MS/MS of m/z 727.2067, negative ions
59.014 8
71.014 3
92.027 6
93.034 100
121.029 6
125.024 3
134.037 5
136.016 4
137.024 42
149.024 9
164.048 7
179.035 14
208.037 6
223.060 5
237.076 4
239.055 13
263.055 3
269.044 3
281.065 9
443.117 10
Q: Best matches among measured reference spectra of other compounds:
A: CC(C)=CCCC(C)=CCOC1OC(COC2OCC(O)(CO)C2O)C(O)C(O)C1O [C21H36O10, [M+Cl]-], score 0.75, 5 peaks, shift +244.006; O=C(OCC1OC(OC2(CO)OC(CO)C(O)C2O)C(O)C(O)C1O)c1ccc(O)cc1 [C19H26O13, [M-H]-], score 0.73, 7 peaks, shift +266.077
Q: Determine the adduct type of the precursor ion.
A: [M+HCOO]-
Q: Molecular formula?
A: C31H38O17
Q: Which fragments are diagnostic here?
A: 179.035 = caffeate; 59.014 = acetate or sugar cross-ring ion
Q: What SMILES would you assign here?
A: COc1cc(C=CC(=O)OC2C(O)C(CO)OC2(CO)OC2OC(COC(=O)c3ccc(O)cc3)C(O)C(O)C2O)cc(OC)c1OC
Q: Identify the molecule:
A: Tenuifoliside A
Q: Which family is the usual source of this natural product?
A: Polygalaceae
Q: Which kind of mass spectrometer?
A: Orbitrap ID-X, MSn scans merged into one pseudo-MS2
Q: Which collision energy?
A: NCE 20/30/40/60 merged
